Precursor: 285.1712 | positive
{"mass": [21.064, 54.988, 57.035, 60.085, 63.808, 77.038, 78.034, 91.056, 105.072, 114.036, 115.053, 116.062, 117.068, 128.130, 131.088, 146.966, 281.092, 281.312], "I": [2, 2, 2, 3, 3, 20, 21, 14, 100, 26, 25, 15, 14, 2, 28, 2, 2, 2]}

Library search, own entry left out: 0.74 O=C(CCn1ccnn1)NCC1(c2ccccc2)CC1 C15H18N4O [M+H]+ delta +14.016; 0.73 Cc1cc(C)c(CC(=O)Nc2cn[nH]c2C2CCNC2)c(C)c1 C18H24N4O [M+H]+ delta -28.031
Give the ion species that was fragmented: [M+H]+
Neutral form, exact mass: 284.1637
Determine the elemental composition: C16H20N4O
Fragmentation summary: 131.088 C10H11+, 105.072 C8H9+, 91.056 C7H7+, 77.038 C6H5+
Are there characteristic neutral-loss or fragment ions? 91.056 = benzyl/tropylium; 77.038 = phenyl
Contained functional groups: amide, secondary amine, benzene ring
Q: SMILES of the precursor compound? Cc1cccc(C)c1C(C)NCC(=O)Nc1cccnn1
Which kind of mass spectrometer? Bruker timsTOF Pro 2
Collision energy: 60 eV
